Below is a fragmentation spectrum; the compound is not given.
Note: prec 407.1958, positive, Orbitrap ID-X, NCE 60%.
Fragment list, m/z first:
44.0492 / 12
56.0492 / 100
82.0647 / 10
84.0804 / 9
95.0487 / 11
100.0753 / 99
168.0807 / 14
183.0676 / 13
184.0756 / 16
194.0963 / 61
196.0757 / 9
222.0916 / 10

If [M+H]+ is correct, the neutral compound is 407.1958 - 1.0073 = 406.1885 Da.
Tolerance 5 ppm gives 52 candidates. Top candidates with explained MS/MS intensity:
C18H27N6O3P +0.7 ppm, 100%
C22H28F2N2OS -1.3 ppm, 100%
C24H26N2O4 -1.8 ppm, 100%
C17H23FN8O3 +2.0 ppm, 100%
C17H26N8O2S -3.5 ppm, 100%
Tie-break: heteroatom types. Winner C24H26N2O4 (-1.8 ppm, RDBE 13); runner-up C18H27N6O3P needs more element kinds.
Fragment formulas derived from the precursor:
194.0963 C14H12N+, loss of C10H15NO4
184.0756 C12H10NO+, loss of C12H17NO3
168.0807 C12H10N+, loss of C12H17NO4
100.0753 C5H10NO+, loss of C19H17NO3
56.0492 C3H6N+, loss of C21H21NO4
Q: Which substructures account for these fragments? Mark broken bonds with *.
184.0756 *Oc1cccc2[nH]c3ccccc3c12
168.0807 *c1cccc2[nH]c3ccccc3c12
100.0753 *CCNCC(O)C*
56.0492 *CCNC*
Structural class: Indoles and derivatives / Carbazoles
Result: carvedilol | C24H26N2O4 | C(O)(CNCCOc1ccccc1OC)COc1cccc2[nH]c3ccccc3c12
